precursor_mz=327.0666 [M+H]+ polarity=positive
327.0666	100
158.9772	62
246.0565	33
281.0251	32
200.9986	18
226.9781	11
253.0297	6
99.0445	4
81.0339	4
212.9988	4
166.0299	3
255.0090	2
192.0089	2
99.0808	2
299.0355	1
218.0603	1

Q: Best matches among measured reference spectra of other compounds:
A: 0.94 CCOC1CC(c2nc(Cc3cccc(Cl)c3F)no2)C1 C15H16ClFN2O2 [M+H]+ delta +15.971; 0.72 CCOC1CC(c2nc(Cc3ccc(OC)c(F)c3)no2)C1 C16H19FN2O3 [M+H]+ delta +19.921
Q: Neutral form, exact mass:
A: 326.0589
Q: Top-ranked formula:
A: C15H16Cl2N2O2
Q: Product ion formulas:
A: 281.0251 C13H11Cl2N2O+, 253.0297 C12H11Cl2N2+, 226.9781 C9H5Cl2N2O+, 212.9988 C9H7Cl2N2+, 200.9986 C8H7Cl2N2+, 158.9772 C7H5Cl2+, 81.0339 C5H5O+
Q: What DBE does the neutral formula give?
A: 8
Q: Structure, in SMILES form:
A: CCOC1CC(c2nc(Cc3cc(Cl)ccc3Cl)no2)C1
Q: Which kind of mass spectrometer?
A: Bruker timsTOF Pro 2
Q: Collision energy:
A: 20 eV
Q: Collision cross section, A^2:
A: 166.6
